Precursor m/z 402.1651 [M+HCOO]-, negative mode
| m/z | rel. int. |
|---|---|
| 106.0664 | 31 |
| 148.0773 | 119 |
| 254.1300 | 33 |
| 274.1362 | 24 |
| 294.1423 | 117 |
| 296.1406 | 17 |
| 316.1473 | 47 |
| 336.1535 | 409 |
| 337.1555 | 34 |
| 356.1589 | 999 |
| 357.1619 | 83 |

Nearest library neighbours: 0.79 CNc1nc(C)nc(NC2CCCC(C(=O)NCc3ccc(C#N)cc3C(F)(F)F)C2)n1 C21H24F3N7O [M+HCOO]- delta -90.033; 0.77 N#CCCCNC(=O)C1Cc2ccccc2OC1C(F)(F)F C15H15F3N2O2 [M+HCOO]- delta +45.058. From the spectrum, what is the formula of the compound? C17H22F3N3O2. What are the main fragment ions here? 356.1589 C17H21F3N3O2-; 294.1423 C15H18F2N3O-; 148.0773 C9H10NO-. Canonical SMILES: CC(=O)Nc1ccc(C)c(C(=O)NCC2CCN(CC(F)(F)F)C2)c1. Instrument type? Bruker timsTOF Pro 2. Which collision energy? 20/40/60 eV combined. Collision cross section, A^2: 193.0.
